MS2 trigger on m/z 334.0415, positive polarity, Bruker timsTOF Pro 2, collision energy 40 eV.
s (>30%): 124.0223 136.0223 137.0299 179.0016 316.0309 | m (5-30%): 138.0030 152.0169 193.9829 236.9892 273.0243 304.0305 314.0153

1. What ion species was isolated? [M+H]+
2. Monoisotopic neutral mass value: 333.0339
3. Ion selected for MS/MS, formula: C15H13ClN3O2S+
4. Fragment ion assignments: 179.0016 C8H4ClN2O+; 137.0299 C7H7NS+; 136.0223 C7H6NS+
5. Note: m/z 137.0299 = C7H7NS+
6. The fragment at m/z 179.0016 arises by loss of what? C7H9NOS
7. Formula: C15H12ClN3O2S
8. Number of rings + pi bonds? 11
9. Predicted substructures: benzene ring, thiazole, aryl chloride
10. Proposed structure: Clc1ccccc1-c1noc(-c2cnc(C3CCCO3)s2)n1
